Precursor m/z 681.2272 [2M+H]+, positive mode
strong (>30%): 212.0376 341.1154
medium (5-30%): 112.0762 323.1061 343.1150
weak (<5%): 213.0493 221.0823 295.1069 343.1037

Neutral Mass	340.1093
Formula	C15H20N2O5S
Precursor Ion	C30H41N4O10S2+
Fragments	341.1154 C15H21N2O5S+, 323.1061 C15H19N2O4S+, 212.0376 C9H10NO3S+, 112.0762 C6H10NO+
Smiles	Cc1ccc(C(=O)N2CCCC(C(=O)O)C2)cc1NS(C)(=O)=O
Instrument	Bruker timsTOF Pro 2
Collision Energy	40 eV
Ccs	238.8
